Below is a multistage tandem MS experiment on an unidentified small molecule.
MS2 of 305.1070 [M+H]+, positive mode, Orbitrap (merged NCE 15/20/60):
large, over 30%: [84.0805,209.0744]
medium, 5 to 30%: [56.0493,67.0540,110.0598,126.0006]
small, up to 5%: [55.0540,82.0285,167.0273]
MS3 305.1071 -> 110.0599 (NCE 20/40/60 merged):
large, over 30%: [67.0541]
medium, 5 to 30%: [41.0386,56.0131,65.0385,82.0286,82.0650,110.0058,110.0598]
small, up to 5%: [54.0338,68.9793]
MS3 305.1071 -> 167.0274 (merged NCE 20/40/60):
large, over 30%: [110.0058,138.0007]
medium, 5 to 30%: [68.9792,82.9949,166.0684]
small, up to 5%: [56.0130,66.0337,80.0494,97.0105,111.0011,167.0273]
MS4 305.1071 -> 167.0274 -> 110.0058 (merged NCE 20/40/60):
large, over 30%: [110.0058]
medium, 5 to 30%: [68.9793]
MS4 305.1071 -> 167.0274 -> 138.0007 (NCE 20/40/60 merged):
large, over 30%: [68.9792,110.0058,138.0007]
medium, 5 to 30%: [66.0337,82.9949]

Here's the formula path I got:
C14H17N4O2S+ -(C8H9N3OS)-> C6H8NO+
C14H17N4O2S+ -(C7H10N2O)-> C7H7N2OS+ -(C2H3NO)-> C5H4NS+
C14H17N4O2S+ -(C7H10N2O)-> C7H7N2OS+ -(CH3N)-> C6H4NOS+
1. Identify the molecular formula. C14H16N4O2S
2. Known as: 3-(pyridazin-3-yloxy)-N-(thiophen-2-yl)piperidine-1-carboxamide
3. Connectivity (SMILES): O=C(Nc1cccs1)N1CCCC(Oc2cccnn2)C1
